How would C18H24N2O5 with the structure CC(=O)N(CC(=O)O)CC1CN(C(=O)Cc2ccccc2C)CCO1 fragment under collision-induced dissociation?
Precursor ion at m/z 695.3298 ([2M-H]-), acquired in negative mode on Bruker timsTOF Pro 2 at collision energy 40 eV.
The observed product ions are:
dominant (over 30%): 347.1629
intermediate (5 to 30%): 215.1055 / 215.1112 / 305.1490
minor (up to 5%): 105.0725
CCS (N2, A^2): 256.1
